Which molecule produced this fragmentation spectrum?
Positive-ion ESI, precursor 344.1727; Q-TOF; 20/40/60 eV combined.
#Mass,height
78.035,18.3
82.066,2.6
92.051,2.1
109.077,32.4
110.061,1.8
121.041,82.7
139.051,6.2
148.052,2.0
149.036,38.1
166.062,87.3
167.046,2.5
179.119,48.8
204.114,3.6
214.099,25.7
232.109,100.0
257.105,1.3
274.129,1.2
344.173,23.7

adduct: [M+H]+
neutral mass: 343.1644
precursor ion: C17H22N5O3+
fragments: 232.109 C12H14N3O2+; 179.119 C10H15N2O+; 166.062 C7H8N3O2+; 149.036 C7H5N2O2+; 121.041 C6H5N2O+
formula: C17H21N5O3
rdbe: 10
groups: amide; pyridine
smiles: CC(C)c1nc(C2(NC(=O)c3ccc(C(N)=O)cn3)CCCC2)no1
